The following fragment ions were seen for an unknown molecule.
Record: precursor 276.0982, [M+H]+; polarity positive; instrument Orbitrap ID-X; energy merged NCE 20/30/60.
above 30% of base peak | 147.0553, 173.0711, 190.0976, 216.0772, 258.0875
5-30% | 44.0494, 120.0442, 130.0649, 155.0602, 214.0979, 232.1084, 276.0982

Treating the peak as [M+H]+ leaves a neutral of 276.0982 - 1.0073 = 275.0909 Da.
Candidate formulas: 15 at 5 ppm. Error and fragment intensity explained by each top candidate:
C13H13N3O4 +1.2 ppm, 100%
C6H19ClN5O3P -1.7 ppm, 98%
C9H17F3NO3P +4.0 ppm, 88%
C8H14ClN7O2 +4.3 ppm, 78%
Looks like C13H13N3O4 is the answer: fragments fit, +1.2 ppm, RDBE 9.
Given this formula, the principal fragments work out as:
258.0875 C13H12N3O3+, loss of water (H2O)
232.1084 C12H14N3O2+, loss of carbon dioxide (CO2)
216.0772 C11H10N3O2+, loss of acetic acid (C2H4O2)
214.0979 C12H12N3O+, loss of CH2O3
190.0976 C10H12N3O+, loss of C3H2O3
173.0711 C10H9N2O+, loss of C3H5NO3
147.0553 C8H7N2O+, loss of C5H7NO3
Class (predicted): Benzodiazines
Spectrum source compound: CC(NC(=O)CC(=O)O)c1nc(=O)c2ccccc2[nH]1, C13H13N3O4.
